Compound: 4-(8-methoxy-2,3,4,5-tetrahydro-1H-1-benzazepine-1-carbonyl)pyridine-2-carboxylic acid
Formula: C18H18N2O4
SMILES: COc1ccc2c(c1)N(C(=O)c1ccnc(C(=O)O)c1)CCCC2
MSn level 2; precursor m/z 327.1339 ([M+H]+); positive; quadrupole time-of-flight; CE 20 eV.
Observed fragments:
106.029 <0.15>; 147.081 <0.04>; 281.129 <1.00>; 283.145 <0.06>; 309.124 <0.28>; 327.135 <0.76>
Ion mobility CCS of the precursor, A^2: 174.9
